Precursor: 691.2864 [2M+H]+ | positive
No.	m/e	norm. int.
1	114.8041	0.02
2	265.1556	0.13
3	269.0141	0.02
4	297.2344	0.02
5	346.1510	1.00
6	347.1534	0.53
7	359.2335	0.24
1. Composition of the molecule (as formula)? C14H18F3N5O2
2. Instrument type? Bruker timsTOF Pro 2
3. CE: 20 eV
4. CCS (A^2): 255.1
